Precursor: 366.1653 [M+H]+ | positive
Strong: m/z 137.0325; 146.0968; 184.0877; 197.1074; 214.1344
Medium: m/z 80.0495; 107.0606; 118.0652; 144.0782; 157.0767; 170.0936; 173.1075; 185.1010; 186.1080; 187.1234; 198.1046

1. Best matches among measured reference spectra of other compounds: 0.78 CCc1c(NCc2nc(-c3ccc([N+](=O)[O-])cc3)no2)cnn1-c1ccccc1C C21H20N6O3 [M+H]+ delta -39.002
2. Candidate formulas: C11H24FN9S2 (0.0 ppm), C16H18F3N7 (+1.2 ppm), C15H28NO7P (-6.3 ppm); 71 CHNOPSFCl formulas within 10 ppm
3. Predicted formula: C16H18F3N7
4. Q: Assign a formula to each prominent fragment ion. 214.1344 C13H16N3+, 197.1074 C13H13N2+, 187.1234 C12H15N2+, 184.0877 C11H10N3+, 80.0495 C5H6N+
5. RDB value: 10
6. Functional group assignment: benzene ring; pyrazole; trifluoromethyl
7. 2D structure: CCc1c(NCc2nnnn2CC(F)(F)F)cnn1-c1ccccc1C
8. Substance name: 5-ethyl-1-(2-methylphenyl)-N-{[1-(2,2,2-trifluoroethyl)-1H-1,2,3,4-tetrazol-5-yl]methyl}-1H-pyrazol-4-amine
9. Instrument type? Bruker timsTOF Pro 2
10. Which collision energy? 40 eV
11. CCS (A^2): 180.3
